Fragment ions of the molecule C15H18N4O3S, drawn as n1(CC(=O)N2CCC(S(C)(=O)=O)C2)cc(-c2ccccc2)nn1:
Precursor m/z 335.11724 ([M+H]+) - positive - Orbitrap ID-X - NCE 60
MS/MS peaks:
62.98961; 0.07 | 68.04916; 0.68 | 69.05698; 0.91 | 70.06480; 0.42 | 82.06480; 1.00 | 83.07262; 0.08 |
91.05391; 0.06 | 103.05390; 0.16 | 110.05978; 0.05 | 111.06758; 0.19 | 112.07541; 0.13 | 116.04914; 0.06 |
130.06493; 0.23 | 159.07880; 0.07 | 162.05827; 0.08 | 215.09300; 0.22
